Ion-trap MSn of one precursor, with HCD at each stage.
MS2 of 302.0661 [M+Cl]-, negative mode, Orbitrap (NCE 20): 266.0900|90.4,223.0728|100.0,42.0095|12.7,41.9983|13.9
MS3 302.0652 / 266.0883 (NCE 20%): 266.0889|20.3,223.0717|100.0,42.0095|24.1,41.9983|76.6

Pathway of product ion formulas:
C10H13ClN5O4-, minus ClH gives C10H12N5O4-
1. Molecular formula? C10H13N5O4
2. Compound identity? zidovudine [azt]
3. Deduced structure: Cc1cn(C2CC(N=[N+]=[N-])C(CO)O2)c(=O)[nH]c1=O
